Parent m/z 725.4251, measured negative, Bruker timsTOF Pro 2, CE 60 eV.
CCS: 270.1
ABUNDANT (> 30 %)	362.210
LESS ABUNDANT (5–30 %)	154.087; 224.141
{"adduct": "[2M-H]-", "formula": "C19H29N3O4", "precursor_ion": "C38H57N6O8-", "fragments": "362.210 C19H28N3O4-; 224.141 C11H18N3O2-; 154.087 C8H12NO2-", "smiles": "O=C(NC1C2CCC(C2)C1C(=O)O)C1CCN(C(=O)N2CCCC2)CC1"}
